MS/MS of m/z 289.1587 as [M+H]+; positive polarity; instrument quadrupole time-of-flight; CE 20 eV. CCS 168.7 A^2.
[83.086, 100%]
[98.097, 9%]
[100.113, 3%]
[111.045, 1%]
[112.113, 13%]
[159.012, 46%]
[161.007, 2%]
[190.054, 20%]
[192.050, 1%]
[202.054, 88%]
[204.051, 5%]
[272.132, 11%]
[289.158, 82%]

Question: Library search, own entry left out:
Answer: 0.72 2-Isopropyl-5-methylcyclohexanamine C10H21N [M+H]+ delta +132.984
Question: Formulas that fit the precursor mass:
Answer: C21H20O (0.0 ppm), C13H21F5O (+0.6 ppm), C13H22ClFN4 (-1.0 ppm), C13H24N2O3S (+2.3 ppm), C16H20F4 (+4.5 ppm); 17 CHNOPSFCl formulas within 10 ppm
Question: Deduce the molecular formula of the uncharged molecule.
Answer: C13H24N2O3S
Question: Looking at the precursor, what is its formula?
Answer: C13H25N2O3S+
Question: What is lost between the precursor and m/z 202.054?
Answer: C5H13N
Question: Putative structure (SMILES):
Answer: Cc1cc(S(=O)(=O)N(C)CCC(N)C(C)C)c(C)o1
